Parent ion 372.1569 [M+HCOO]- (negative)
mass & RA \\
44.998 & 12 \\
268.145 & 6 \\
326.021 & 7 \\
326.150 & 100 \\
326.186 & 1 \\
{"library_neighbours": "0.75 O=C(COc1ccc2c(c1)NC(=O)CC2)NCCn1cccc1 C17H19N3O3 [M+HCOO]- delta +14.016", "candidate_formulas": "C11H21N9OS (-0.9 ppm), C9H23FN7O3P (+0.9 ppm), C18H21N3O3 (+1.2 ppm), C17H26ClNO3 (-4.4 ppm); 17 CHNOPSFCl formulas within 5 ppm", "formula": "C18H21N3O3", "precursor_ion": "C19H22N3O5-", "smiles": "C(=O)(NCCCNC(=O)COc1ccc(C)cc1)c1cccnc1", "instrument": "Orbitrap ID-X", "collision_energy": "NCE 15"}
